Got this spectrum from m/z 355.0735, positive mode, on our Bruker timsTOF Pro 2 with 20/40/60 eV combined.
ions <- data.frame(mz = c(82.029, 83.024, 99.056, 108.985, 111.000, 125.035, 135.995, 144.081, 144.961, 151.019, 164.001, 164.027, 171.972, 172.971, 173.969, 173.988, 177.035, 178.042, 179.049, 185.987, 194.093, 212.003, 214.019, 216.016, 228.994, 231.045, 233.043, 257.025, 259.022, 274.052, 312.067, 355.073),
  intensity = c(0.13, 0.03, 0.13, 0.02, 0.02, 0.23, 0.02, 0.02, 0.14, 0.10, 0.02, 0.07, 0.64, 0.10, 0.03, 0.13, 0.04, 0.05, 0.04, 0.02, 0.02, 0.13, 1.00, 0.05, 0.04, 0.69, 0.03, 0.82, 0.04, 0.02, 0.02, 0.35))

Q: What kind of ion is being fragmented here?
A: [M+H]+
Q: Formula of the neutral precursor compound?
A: C15H16Cl2N4O2
Q: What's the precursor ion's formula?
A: C15H17Cl2N4O2+
Q: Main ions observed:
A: 257.025 C11H11Cl2N2O+; 231.045 C10H13Cl2N2+; 214.019 C10H10Cl2N+; 171.972 C7H4Cl2N+; 125.035 C5H5N2O2+
Q: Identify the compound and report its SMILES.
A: C1(NC(=O)Nc2cc(C)no2)CCN(c2ccc(Cl)cc2Cl)C1
